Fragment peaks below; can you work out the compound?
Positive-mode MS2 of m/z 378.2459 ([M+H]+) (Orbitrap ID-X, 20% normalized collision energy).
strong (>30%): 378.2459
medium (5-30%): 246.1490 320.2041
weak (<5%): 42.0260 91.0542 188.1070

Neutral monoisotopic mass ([M+H]+): 378.2459 - 1.0073 = 377.2386 Da
The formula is C21H35NO3Si (0.0 ppm, RDBE 6).
Assigned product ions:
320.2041 C18H30NO2Si+, loss of C3H6O
246.1490 C15H20NO2+, loss of C6H16OSi
188.1070 C12H14NO+, loss of C9H22O2Si
Fragment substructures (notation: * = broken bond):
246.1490 *CC1C2OC(C)(C)OC2CN1Cc1ccccc1
We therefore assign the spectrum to C1C2OC(C)(C)OC2C(CO[Si](C)(C)C(C)(C)C)N1Cc1ccccc1, a compound of formula C21H35NO3Si.
